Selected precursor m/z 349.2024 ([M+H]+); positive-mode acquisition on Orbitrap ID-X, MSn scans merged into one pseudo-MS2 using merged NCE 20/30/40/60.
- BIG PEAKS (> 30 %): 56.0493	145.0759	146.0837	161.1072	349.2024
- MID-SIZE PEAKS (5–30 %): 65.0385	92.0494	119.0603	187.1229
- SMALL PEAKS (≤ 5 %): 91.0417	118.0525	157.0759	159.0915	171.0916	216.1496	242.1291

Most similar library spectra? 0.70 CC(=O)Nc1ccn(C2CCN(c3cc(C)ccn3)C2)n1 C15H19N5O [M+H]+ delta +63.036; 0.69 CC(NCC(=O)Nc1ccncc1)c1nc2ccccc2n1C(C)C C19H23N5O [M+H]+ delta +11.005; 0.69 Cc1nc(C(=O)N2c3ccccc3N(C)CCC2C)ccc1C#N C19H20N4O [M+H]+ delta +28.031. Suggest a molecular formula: C21H24N4O. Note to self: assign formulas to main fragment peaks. 161.1072 C10H13N2+, 145.0759 C9H9N2+, 56.0493 C3H6N+. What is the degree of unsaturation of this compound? 12. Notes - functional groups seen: urea, benzene ring, imidazole. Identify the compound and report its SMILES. Cc1ccc(NC(=O)N2CC(n3c(C(C)C)nc4ccccc43)C2)cc1.
